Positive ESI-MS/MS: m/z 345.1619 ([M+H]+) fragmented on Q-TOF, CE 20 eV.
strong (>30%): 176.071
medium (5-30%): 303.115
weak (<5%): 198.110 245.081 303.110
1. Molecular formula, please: C19H21FN2O3
2. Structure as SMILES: CC(=O)NCc1ccc(C(=O)Nc2cc(F)ccc2OC(C)C)cc1
